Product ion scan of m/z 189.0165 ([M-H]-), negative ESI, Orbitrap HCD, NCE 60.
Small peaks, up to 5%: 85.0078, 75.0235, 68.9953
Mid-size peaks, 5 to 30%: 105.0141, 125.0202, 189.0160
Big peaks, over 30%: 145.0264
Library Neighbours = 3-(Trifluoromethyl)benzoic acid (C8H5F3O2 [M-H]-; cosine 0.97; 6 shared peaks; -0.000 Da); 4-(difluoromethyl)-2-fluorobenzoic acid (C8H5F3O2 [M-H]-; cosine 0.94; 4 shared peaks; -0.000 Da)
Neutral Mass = 190.0242
Formula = C8H5F3O2
Fragments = 145.0264 C7H4F3-; 125.0202 C7H3F2-; 105.0141 C7H2F-; 85.0078 C7H-
Name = 4-(Trifluoromethyl)benzoic acid
Smiles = O=C(O)c1ccc(C(F)(F)F)cc1
